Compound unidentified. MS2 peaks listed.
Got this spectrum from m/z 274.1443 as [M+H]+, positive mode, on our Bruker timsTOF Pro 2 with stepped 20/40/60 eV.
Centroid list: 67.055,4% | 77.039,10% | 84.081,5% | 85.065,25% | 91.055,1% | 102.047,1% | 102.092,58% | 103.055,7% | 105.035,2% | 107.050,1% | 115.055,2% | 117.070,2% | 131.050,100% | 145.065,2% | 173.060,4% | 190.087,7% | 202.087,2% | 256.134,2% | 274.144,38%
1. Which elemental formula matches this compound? C16H19NO3
2. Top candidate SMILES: O=C(CCc1cc2ccccc2o1)NCC1CCCO1
